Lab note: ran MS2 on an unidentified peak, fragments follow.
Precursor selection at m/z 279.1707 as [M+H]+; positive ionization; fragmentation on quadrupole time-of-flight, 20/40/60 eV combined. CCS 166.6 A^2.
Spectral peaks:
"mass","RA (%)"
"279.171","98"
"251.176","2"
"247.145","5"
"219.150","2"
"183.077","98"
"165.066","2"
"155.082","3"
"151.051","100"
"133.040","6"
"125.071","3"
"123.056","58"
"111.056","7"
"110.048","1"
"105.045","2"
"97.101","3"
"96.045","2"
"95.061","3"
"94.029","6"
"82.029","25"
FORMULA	C15H22N2O3
SMILES	COCC(=O)Nc1ncccc1OCC1CCCCC1
